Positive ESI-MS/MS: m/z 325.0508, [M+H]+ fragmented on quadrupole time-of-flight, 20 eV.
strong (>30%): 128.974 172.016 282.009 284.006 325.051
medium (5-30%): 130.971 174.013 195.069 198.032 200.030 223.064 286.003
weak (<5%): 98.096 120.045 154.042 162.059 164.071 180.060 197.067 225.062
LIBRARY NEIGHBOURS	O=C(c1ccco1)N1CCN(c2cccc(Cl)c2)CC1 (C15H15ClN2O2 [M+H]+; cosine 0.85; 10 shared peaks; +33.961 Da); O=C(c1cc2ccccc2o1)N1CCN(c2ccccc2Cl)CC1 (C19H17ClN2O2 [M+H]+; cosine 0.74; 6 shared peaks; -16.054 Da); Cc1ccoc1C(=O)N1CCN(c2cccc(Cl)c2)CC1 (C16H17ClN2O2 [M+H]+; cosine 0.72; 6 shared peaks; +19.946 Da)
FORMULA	C15H14Cl2N2O2
GROUPS	amide; aniline nitrogen; benzene ring; piperazine; furan; aryl chloride
SMILES	O=C(c1ccc(Cl)o1)N1CCN(c2cccc(Cl)c2)CC1
